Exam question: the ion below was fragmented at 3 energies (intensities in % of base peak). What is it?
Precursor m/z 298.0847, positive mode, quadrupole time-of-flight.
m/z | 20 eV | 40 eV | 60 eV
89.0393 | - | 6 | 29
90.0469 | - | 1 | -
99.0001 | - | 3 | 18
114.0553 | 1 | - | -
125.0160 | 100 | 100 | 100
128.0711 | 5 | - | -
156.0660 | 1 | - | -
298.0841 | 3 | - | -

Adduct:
[M+H]+
Interpreted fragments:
125.0160 C7H6Cl+; 89.0393 C7H5+
Molecular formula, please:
C14H16ClNO4
Give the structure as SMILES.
O=C(O)C1CCCN1C(=O)COCc1ccccc1Cl
